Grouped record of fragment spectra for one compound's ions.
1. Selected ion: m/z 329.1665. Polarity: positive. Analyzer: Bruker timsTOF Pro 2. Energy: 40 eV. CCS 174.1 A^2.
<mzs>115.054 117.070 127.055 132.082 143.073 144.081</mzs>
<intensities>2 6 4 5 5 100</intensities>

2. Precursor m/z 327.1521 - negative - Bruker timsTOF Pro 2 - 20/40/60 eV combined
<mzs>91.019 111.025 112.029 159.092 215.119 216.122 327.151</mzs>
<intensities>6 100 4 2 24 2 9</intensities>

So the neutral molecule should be 328.1592 from 329.1665 as [M+H]+; 328.1594 from 327.1521 as [M-H]-.
Formula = C19H21FN2O2
Fragments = from the [M-H]- precursor, 215.119 C13H15N2O-; 111.025 C6H4FO-; 91.019 C6H3O-
Smiles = OC(CNCCc1c[nH]c2ccccc12)COc1ccc(F)cc1
